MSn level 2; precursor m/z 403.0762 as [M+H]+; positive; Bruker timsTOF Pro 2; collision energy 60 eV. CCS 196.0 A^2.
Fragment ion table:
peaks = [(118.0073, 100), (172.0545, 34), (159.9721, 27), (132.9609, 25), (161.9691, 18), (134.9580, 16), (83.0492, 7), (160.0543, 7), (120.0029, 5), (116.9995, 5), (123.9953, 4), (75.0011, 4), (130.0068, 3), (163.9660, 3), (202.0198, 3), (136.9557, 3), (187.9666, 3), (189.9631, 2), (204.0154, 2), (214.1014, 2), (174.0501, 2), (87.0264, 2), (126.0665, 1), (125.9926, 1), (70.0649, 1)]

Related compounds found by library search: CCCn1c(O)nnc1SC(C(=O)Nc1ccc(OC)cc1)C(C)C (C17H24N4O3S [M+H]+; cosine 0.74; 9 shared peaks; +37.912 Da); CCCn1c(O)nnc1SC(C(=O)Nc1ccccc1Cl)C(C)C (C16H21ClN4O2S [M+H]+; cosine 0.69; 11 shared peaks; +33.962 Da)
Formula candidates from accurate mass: C16H20Cl2N4O2S (+1.3 ppm), C17H12ClF5N4 (+4.6 ppm), C14H24ClO7PS (+5.1 ppm), C13H17ClF6O5 (+5.1 ppm); 248 CHNOPSFCl formulas within 10 ppm
From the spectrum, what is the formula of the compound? C16H20Cl2N4O2S
Elemental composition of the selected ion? C16H21Cl2N4O2S+
MS2 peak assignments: 172.0545 C6H10N3OS+, 159.9721 C6H4Cl2N+, 118.0073 C2H4N3OS+
Predicted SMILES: n1(CCC)c(O)nnc1SC(C(=O)Nc1cc(Cl)ccc1Cl)C(C)C
What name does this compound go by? N-(2,5-dichlorophenyl)-2-[(5-hydroxy-4-propyl-4H-1,2,4-triazol-3-yl)sulfanyl]-3-methylbutanamide
